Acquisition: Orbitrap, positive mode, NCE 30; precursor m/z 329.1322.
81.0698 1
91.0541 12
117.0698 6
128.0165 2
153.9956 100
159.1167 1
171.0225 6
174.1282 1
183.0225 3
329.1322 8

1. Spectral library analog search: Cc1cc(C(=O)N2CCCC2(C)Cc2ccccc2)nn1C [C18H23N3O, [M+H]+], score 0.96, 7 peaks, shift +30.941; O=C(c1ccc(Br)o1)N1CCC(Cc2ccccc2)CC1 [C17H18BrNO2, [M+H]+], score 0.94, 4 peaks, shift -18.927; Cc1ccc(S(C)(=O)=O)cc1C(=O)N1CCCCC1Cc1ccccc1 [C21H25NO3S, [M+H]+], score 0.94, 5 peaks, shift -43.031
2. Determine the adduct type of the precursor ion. [M+H]+
3. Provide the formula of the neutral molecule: C18H20N2O2S
4. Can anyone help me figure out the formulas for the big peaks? 153.9956 C6H4NO2S+, 117.0698 C9H9+, 91.0541 C7H7+
5. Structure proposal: C(CC1CCCN1C(=O)c1cc(C(N)=O)cs1)c1ccccc1
